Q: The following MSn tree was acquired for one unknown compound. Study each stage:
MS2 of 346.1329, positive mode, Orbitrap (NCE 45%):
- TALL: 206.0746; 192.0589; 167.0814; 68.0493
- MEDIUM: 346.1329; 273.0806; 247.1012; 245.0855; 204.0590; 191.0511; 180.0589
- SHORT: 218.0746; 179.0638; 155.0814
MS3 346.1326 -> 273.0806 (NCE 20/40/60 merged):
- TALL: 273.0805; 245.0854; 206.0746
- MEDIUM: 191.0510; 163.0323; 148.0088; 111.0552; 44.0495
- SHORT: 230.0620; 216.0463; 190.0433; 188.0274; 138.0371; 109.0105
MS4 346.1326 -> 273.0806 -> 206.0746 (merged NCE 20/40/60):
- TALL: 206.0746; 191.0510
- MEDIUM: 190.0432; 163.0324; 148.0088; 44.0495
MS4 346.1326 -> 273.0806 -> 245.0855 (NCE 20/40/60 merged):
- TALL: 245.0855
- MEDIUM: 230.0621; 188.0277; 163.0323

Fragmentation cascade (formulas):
C16H20N5O2S+ -(C3H7NO)-> C13H13N4OS+ -(C3HNO)-> C10H12N3S+
C16H20N5O2S+ -(C3H7NO)-> C13H13N4OS+ -(CO)-> C12H13N4S+
Adduct: [M+H]+
Formula: C16H19N5O2S
Smiles: CCc1cc2c(N3CCN4C(=O)N(CC)C(=O)C4C3)ncnc2s1
